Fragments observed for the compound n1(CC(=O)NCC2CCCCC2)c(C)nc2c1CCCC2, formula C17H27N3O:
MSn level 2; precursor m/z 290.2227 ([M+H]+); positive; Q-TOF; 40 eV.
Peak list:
79.054[3] <C6H7+> / 81.070[3] <C6H9+> / 97.101[2] <C7H13+> / 108.081[8] <C7H10N+> / 110.096[7] <C7H12N+> / 126.128[2] <C8H16N+> / 135.092[6] <C8H11N2+> / 137.108[55] <C8H13N2+> / 149.108[14] <C9H13N2+> / 150.115[9] <C9H14N2+> / 154.123[2] <C9H16NO+> / 177.103[18] <C10H13N2O+> / 194.130[6] <C10H16N3O+> / 249.197[4] / 262.192[4] <C15H24N3O+> / 290.223[100] <C17H28N3O+>
